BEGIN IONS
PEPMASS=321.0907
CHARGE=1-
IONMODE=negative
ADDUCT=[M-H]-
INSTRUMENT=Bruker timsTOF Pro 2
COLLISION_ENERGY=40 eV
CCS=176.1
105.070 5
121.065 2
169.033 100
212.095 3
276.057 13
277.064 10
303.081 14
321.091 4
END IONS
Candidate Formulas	C16H11FN6O (+0.4 ppm), C8H13ClF2N10 (-0.5 ppm), C15H18N2O4S (-2.3 ppm); 65 CHNOPSFCl formulas within 10 ppm
Formula	C15H18N2O4S
Smiles	Cc1ccc(S(=O)(=O)Nc2ccc(=O)n(CCO)c2)cc1C
